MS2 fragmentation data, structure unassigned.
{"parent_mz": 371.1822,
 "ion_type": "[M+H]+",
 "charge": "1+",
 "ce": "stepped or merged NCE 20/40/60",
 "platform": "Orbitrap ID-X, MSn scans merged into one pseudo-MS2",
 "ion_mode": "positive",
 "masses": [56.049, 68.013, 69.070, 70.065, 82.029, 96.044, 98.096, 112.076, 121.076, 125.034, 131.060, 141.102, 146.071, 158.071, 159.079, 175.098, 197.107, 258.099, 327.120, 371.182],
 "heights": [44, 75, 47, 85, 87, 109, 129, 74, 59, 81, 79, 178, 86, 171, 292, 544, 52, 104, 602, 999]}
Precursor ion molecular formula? C18H23N6O3+
Fragmentation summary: 327.120 C15H15N6O3+; 175.098 C9H11N4+; 159.079 C9H9N3+; 158.071 C9H8N3+; 141.102 C7H13N2O+
m/z 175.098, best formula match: C9H11N4+
What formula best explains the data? C18H22N6O3
Putative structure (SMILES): CCC1(CC)NC(=O)N(CC(=O)NCc2ccnc(-n3ccnc3)c2)C1=O
